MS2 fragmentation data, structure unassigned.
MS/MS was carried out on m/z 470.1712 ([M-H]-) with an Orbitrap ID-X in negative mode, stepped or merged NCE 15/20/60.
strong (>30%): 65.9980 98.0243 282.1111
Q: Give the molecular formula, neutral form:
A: C25H24F3N3O3
Q: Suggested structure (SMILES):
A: COC(=O)C1=C(N)N(c2cccc(C(F)(F)F)c2)C2=C(C(=O)CC(C)(C)C2)C1c1cccnc1
